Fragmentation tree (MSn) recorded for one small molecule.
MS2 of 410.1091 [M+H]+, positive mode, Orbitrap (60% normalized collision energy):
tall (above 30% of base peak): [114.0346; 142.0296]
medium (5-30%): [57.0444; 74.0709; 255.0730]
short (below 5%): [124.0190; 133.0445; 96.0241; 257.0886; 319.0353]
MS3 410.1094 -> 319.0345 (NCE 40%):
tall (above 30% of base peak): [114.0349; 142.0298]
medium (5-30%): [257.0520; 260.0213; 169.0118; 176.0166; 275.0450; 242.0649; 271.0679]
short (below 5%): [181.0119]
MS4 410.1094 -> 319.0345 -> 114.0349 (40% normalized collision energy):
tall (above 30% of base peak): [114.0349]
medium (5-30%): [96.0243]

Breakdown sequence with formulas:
C17H18F2N5O3S+ -(C2H9N3O)-> C15H9F2N2O2S+
formula	C17H17F2N5O3S
smiles	CN1C(N)=NC(C)(c2cc(NC(=O)c3ccc(F)cn3)ccc2F)CS1(=O)=O
name	Verubecestat
